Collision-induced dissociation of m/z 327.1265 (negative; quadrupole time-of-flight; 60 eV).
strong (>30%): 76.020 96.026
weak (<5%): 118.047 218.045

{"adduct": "[M-H]-", "candidate_formulas": "C17H17FN4O2 (+0.7 ppm), C18H26Cl2O (-7.0 ppm), C19H20O5 (+8.2 ppm); 50 CHNOPSFCl formulas within 10 ppm", "formula": "C17H17FN4O2", "smiles": "C1(CNC(=O)c2ccncc2F)CC(=O)N(C)C1c1ccncc1"}
